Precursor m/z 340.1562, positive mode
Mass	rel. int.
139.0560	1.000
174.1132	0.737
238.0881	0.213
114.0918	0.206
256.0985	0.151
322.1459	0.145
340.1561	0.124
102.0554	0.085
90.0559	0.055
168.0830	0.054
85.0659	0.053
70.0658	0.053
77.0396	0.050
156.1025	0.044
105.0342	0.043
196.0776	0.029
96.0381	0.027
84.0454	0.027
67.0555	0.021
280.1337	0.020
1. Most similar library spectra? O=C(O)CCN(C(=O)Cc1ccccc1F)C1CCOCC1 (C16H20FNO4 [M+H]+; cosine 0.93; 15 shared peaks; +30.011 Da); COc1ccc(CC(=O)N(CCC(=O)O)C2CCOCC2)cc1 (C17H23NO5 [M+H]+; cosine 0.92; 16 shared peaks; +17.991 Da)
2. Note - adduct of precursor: [M+H]+
3. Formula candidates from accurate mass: C10H19F6N5O (-1.3 ppm), C17H22FNO5 (+2.1 ppm), C10H20ClF2N9 (-2.7 ppm), C18H21N5S (-8.4 ppm), C12H20F3N5O3 (-8.6 ppm); 44 CHNOPSFCl formulas within 10 ppm
4. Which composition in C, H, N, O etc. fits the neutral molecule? C17H22FNO5
5. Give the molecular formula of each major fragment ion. 256.0985 C12H15FNO4+; 238.0881 C12H13FNO3+; 174.1132 C8H16NO3+; 139.0560 C8H8FO+; 114.0918 C6H12NO+
6. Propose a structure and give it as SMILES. COc1ccc(CC(=O)N(CCC(=O)O)C2CCOCC2)cc1F
7. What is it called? 3-[2-(3-fluoro-4-methoxyphenyl)-N-(oxan-4-yl)acetamido]propanoic acid
8. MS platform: Bruker timsTOF Pro 2
9. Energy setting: stepped 20/40/60 eV
10. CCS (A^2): 176.8
